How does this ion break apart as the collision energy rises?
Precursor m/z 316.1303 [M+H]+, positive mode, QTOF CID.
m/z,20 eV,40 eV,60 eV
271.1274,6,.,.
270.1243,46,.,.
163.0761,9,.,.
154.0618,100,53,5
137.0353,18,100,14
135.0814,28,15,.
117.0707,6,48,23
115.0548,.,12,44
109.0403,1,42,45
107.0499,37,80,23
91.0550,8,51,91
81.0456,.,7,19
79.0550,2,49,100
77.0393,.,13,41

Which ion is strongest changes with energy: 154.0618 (C6H8N3O2+) at the low end, 79.0550 (C6H7+) at the high end.
Based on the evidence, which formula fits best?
C16H17N3O4
Structure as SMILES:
COc1ccc(C(=O)NC(CC)(C(=O)O)c2ccccc2)nn1
